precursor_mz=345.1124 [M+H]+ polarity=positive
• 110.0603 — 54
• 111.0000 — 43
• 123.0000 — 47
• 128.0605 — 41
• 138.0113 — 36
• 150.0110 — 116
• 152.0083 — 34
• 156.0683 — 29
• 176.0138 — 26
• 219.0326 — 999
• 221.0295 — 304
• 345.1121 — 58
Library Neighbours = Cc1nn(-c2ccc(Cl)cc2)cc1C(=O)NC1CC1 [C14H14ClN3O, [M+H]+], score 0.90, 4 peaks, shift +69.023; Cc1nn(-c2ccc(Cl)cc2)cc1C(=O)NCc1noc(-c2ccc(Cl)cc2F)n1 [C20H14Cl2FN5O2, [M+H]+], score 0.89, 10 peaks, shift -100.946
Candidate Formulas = C9H15F3N6O5 (-1.4 ppm), C11H18F6O5 (-2.1 ppm), C17H17ClN4O2 (+3.3 ppm), C14H21Cl2F3N2 (+5.0 ppm), C17H22F2OS2 (-8.4 ppm); 91 CHNOPSFCl formulas within 10 ppm
Formula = C17H17ClN4O2
Fragments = 219.0326 C11H8ClN2O+, 111.0000 C6H4Cl+, 110.0603 C6H8NO+
Rdbe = 11
Smiles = Cc1nn(-c2ccc(Cl)cc2)cc1C(=O)NCc1nc(C)c(C)o1
Instrument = Bruker timsTOF Pro 2
Collision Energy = stepped 20/40/60 eV
Ccs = 190.3
